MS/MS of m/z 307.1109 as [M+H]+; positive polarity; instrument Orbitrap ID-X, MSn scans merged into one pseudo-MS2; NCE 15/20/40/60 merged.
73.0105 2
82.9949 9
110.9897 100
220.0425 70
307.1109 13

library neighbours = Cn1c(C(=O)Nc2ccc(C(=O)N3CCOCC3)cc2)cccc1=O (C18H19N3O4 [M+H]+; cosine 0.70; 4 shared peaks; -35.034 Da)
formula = C15H18N2O3S
fragments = 220.0425 C11H10NO2S+, 110.9897 C5H3OS+, 82.9949 C4H3S+
groups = amide; tertiary amine; morpholine; furan; thiophene
smiles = O=C(NCC(c1ccco1)N1CCOCC1)c1ccsc1
